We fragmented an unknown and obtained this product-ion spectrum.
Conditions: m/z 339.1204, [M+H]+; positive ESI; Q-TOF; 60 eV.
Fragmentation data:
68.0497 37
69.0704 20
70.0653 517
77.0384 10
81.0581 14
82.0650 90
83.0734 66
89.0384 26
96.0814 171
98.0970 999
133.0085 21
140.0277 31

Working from [M+H]+: M = 339.1204 - 1.0073 = 338.1131 Da.
Accurate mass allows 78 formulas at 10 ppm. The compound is C16H22N2O2S2 (+2.5 ppm, 7 rings plus double bonds).
Fragment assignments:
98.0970 C6H12N+, loss of C10H11NO2S2
96.0814 C6H10N+, loss of C10H13NO2S2
83.0734 C5H9N+, loss of C11H14NO2S2
82.0650 C5H8N+, loss of C11H15NO2S2
70.0653 C4H8N+, loss of C12H15NO2S2
68.0497 C4H6N+, loss of C12H17NO2S2
Fragment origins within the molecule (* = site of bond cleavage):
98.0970 *C1CCN(C)CC1
96.0814 *C1CCN(C)CC1
83.0734 *C1CCN(*)CC1
82.0650 *C1CCN(*)CC1
Candidate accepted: S(=O)(=O)(c1csc2ccccc12)N(CC)C1CCN(C)CC1, C16H22N2O2S2.
